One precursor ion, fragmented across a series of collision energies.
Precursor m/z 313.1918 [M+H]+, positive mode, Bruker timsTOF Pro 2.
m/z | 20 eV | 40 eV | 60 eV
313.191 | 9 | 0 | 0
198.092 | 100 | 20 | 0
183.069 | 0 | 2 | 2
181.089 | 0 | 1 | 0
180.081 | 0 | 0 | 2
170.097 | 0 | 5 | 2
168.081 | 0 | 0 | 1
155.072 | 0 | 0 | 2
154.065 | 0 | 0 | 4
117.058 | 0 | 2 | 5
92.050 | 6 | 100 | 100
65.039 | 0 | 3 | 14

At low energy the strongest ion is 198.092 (C13H12NO+), but at high energy 92.050 (C6H6N+) outgrows it.
Major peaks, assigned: 198.092 C13H12NO+; 92.050 C6H6N+; 65.039 C5H5+
Molecular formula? C19H24N2O2
SMILES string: CC1CN(Cc2ccc(OCc3ccccn3)cc2)CC1CO
Proposed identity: [(3S,4S)-4-methyl-1-({4-[(pyridin-2-yl)methoxy]phenyl}methyl)pyrrolidin-3-yl]methanol
